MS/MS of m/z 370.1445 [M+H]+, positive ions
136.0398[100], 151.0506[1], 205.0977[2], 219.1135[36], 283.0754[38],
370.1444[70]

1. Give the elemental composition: C16H23N3O5S
2. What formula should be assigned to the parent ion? C16H24N3O5S+
3. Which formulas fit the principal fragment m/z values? 283.0754 C12H15N2O4S+; 219.1135 C12H15N2O2+; 136.0398 C7H6NO2+
4. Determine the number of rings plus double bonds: 7
5. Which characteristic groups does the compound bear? amide; methoxy; sulfonamide; pyridine; piperidine; morpholine
6. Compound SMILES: COc1ncccc1C(=O)N1CCCC(S(=O)(=O)N2CCOCC2)C1
7. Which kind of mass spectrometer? Bruker timsTOF Pro 2
8. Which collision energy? 20 eV
9. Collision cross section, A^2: 181.8
